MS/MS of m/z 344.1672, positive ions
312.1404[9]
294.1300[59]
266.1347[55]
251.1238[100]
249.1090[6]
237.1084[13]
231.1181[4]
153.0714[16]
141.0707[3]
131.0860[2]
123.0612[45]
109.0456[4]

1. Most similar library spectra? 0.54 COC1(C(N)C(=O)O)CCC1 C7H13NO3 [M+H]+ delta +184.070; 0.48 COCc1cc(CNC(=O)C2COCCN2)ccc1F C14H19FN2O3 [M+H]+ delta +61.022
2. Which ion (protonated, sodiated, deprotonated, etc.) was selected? [M+H]+
3. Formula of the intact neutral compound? C20H22FNO3
4. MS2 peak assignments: 312.1404 C19H19FNO2+, 294.1300 C19H17FNO+, 266.1347 C18H17FN+, 153.0714 C9H10FO+, 123.0612 C8H8F+
5. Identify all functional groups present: amide; alcohol; methoxy; benzene ring; aryl fluoride
6. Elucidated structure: COCc1cc(CNC(=O)C2(O)CCc3ccccc3C2)ccc1F
7. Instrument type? Bruker timsTOF Pro 2
8. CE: 20 eV
